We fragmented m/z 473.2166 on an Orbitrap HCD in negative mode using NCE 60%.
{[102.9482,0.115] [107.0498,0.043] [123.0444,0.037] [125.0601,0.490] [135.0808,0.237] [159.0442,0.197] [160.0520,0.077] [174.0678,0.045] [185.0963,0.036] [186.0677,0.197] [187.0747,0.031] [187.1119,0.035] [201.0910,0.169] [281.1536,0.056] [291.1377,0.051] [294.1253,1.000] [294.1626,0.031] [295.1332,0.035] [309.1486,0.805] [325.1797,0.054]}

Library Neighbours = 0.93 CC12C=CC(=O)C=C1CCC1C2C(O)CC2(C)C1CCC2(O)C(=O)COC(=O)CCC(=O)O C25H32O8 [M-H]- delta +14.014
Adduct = [M-H]-
Formula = C26H34O8
Precursor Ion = C26H33O8-
Fragments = 309.1486 C20H21O3-, 294.1253 C19H18O3-, 201.0910 C13H13O2-, 186.0677 C12H10O2-, 160.0520 C10H8O2-, 159.0442 C10H7O2-, 135.0808 C9H11O-, 125.0601 C7H9O2-
Name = Methylprednisolone hemisuccinate
Smiles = O=C1C=CC2(C)C(=C1)C(C)CC1C2C(O)CC2(C)C1CCC2(O)C(=O)COC(=O)CCC(=O)O
